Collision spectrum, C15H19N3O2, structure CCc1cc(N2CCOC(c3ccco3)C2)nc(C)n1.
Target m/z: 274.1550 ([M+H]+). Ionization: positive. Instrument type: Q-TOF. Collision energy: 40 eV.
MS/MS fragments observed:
- ABUNDANT, > 30 %: 150.1033 [C8H12N3+],164.1190 [C9H14N3+],274.1557 [C15H20N3O2+]
- LESS ABUNDANT, 5–30 %: 122.0847 [C7H10N2+],123.0923 [C7H11N2+],149.0969
